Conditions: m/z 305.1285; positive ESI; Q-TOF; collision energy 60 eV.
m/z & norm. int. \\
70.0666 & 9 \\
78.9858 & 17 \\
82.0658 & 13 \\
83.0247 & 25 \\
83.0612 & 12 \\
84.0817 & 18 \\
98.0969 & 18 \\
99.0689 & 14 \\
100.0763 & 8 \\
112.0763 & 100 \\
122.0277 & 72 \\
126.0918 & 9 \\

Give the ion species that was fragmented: [M+H]+. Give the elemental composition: C11H20N4O4S. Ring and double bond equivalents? 4. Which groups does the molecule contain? tertiary amine, sulfonamide, morpholine. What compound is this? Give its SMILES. Cc1noc(C2CN(CCNS(C)(=O)=O)CC(C)O2)n1.
